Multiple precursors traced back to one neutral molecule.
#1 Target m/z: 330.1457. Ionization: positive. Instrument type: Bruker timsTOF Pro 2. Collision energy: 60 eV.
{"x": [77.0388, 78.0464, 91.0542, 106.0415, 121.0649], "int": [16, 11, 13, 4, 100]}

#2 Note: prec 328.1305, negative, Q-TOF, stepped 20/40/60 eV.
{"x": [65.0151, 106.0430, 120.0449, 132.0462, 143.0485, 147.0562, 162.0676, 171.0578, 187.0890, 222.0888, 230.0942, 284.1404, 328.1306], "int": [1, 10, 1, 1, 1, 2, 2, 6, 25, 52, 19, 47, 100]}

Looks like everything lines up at 329.1384 from 330.1457 as [M+H]+, 329.1378 from 328.1305 as [M-H]- neutral.
Formula: C17H19N3O4
Fragments: from the [M-H]- precursor, 284.1404 C16H18N3O2-, 230.0942 C12H12N3O2-, 222.0888 C10H12N3O3-, 187.0890 C11H11N2O-, 106.0430 C5H4N3-
Smiles: COc1ccc(Cn2cc(C(=O)N3CCC(C(=O)O)C3)cn2)cc1
Name: 1-{1-[(4-methoxyphenyl)methyl]-1H-pyrazole-4-carbonyl}pyrrolidine-3-carboxylic acid
